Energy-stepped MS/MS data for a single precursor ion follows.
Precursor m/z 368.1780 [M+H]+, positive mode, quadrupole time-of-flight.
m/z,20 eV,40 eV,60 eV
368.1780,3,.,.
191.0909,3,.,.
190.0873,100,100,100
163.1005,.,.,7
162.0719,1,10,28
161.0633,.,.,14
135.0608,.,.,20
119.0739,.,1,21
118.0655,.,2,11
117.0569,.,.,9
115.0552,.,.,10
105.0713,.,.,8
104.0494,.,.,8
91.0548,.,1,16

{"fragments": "190.0873 C11H12NO2+, 162.0719 C10H9FN+, 161.0633 C10H8FN+, 118.0655 C8H8N+", "formula": "C21H22FN3O2", "smiles": "O=C(NCCc1c[nH]c2cc(F)ccc12)c1ccc(N2CCOCC2)cc1"}
